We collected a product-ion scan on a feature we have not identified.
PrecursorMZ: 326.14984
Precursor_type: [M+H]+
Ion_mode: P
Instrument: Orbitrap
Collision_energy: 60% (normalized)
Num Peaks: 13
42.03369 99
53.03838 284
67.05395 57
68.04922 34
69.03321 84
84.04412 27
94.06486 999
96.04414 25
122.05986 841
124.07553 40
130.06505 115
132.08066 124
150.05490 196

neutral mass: 325.1426
fragments: 150.05490 C8H8NO2+; 122.05986 C7H8NO+; 94.06486 C6H8N+
formula: C18H19N3O3
smiles: Cc1nc(C2CC2)oc1C(=O)N1Cc2ccccc2CC1C(N)=O
